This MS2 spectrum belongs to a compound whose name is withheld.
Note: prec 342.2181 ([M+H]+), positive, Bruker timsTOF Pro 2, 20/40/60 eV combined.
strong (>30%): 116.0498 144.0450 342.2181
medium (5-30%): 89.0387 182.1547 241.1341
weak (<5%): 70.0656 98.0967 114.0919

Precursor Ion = C20H28N3O2+
Formula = C20H27N3O2
Smiles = CC1CN(CC2CCCO2)CCC1NC(=O)c1cc2ccccn2c1
Name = N-{3-methyl-1-[(oxolan-2-yl)methyl]piperidin-4-yl}indolizine-2-carboxamide
